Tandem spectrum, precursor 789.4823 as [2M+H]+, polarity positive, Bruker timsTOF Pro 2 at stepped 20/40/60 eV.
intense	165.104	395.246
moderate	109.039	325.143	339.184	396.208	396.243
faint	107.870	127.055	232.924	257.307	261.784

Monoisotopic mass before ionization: 394.2369. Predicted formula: C23H30N4O2. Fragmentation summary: 395.246 C23H31N4O2+; 165.104 C9H13N2O+; 109.039 C5H5N2O+. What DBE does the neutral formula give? 11. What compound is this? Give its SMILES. C(C)(C)(C)n1cc(C(=O)N2CCC(c3c[nH]c4ccc(OC)cc34)CC2)c(C)n1.
